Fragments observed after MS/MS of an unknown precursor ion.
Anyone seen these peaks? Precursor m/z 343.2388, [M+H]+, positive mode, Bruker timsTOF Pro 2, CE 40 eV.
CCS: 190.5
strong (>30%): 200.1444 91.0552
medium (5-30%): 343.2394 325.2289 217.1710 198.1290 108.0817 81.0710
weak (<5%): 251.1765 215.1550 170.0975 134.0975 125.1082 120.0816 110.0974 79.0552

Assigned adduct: [M+H]+. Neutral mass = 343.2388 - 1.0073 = 342.2315 Da.
Candidates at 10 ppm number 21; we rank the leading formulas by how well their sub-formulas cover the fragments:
C21H30N2O2 +2.3 ppm, 100%
C14H27FN8O +6.8 ppm, 74%
C14H30N8S +0.3 ppm, 66%
C16H28F2N6 -8.3 ppm, 65%
We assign C21H30N2O2, which fits the MS/MS peaks best (+2.3 ppm; RDBE = 8).
Fragment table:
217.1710 C14H21N2+, loss of C7H10O2
200.1444 C14H18N+, loss of C7H13NO2
198.1290 C14H16N+, loss of C7H15NO2
91.0552 C7H7+, loss of C14H24N2O2; benzyl/tropylium
81.0710 C6H9+, loss of C15H22N2O2
Parts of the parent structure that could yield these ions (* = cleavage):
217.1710 *NC1CCC2CN(Cc3ccccc3)CC21
200.1444 *C1CCC2CN(Cc3ccccc3)CC12
198.1290 *C1CCC2CN(Cc3ccccc3)CC12
91.0552 *Cc1ccccc1
Hence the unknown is C12CCC(NC(=O)C3CCC(O)CC3)C1CN(Cc1ccccc1)C2, corresponding to C21H30N2O2.
